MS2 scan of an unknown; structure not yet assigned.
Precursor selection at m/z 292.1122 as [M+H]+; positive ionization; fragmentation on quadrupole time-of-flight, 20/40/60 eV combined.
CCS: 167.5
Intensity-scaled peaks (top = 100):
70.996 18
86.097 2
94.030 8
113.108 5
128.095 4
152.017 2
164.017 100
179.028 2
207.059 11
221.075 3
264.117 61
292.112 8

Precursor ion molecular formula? C14H18N3O2S+
Elemental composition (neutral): C14H17N3O2S
What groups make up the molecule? lactam, tertiary amine, piperazine, furan, thiazole
Proposed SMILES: CCC1C(=O)NCCN1Cc1csc(-c2ccoc2)n1
